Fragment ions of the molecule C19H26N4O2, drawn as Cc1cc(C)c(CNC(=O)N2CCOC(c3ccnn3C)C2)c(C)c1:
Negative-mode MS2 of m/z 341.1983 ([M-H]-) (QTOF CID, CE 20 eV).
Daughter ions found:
166.098, 100 <C8H12N3O->
136.088, 36 <C7H10N3->
84.046, 36 <C4H6NO->
341.197, 4 <C19H25N4O2->
81.047, 3 <C4H5N2->
